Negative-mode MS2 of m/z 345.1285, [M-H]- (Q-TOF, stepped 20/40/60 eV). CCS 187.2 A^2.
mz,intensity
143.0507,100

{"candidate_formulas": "C18H20ClFN4 (-0.8 ppm), C16H16F2N6O (+1.2 ppm), C18H22N2O3S (+1.9 ppm); 78 CHNOPSFCl formulas within 10 ppm", "formula": "C18H22N2O3S", "fragments": "143.0507 C10H7O-", "name": "N-[2-(naphthalen-1-yloxy)ethyl]-2-azabicyclo[2.2.1]heptane-2-sulfonamide", "smiles": "O=S(=O)(NCCOc1cccc2ccccc12)N1CC2CCC1C2"}
